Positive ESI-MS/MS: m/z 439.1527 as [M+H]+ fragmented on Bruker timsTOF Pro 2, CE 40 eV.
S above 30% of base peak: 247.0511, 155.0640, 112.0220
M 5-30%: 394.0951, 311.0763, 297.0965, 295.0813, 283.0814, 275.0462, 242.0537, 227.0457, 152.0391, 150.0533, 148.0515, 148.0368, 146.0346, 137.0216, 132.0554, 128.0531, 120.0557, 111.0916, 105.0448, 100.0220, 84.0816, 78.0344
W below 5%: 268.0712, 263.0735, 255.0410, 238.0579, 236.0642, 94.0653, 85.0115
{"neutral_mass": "438.1450", "fragments": "394.0951 C17H15F3N5OS+; 247.0511 C10H10F3N2S+; 155.0640 C7H11N2S+; 112.0220 C5H6NS+; 100.0220 C4H6NS+", "formula": "C19H21F3N6OS", "smiles": "o1nc(-c2ccccn2)nc1C1(C(F)(F)F)CCN(Cc2ncc(CN(C)C)s2)C1"}
